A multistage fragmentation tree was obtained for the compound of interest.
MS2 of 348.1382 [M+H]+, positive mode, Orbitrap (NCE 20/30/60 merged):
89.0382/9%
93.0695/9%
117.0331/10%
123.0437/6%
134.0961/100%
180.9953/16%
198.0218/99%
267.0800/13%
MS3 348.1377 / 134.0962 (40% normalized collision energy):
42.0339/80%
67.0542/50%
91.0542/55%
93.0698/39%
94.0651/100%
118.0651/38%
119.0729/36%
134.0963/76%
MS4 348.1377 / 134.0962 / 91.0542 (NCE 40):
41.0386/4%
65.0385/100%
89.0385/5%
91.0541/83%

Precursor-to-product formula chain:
C17H22N3O3S+, minus C8H10N2O3S gives C9H12N+, minus C2H5N gives C7H7+
What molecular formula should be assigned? C17H21N3O3S. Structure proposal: Cn1cccc1C1CCCN1C(=O)c1cccc(S(N)(=O)=O)c1C.
